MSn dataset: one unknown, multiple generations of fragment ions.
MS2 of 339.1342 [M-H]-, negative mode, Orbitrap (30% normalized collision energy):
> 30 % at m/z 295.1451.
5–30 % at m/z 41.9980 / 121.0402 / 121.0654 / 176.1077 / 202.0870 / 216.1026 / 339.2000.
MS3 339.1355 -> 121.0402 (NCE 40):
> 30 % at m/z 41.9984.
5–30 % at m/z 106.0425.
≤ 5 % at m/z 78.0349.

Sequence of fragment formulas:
C19H19N2O4- -(C13H14O3)-> C6H5N2O-
Question: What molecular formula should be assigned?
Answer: C19H20N2O4
Question: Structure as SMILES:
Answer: COc1cccc(CC2CCCN2C(=O)c2cncc(C(=O)O)c2)c1
